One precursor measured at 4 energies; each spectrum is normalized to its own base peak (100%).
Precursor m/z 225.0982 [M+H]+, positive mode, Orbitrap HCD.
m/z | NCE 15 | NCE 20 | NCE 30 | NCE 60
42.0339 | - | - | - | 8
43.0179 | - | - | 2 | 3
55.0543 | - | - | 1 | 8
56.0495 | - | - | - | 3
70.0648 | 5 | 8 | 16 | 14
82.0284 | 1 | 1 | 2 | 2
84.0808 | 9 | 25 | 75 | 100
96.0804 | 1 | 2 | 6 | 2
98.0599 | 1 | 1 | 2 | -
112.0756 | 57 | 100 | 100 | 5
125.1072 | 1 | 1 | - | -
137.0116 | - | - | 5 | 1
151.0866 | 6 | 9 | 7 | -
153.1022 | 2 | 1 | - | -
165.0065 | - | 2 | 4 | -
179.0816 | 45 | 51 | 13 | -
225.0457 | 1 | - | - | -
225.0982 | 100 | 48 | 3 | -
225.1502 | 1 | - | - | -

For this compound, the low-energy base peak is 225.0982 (C9H13N4O3+) and the high-energy base peak is 84.0808 (C5H10N+).
fragments: 112.0756 C6H10NO+, 84.0808 C5H10N+, 70.0648 C4H8N+
formula: C9H12N4O3
smiles: O=C(O)c1cn(CC(=O)N2CCCC2)nn1
name: 1-[2-oxo-2-(pyrrolidin-1-yl)ethyl]-1H-1,2,3-triazole-4-carboxylic acid
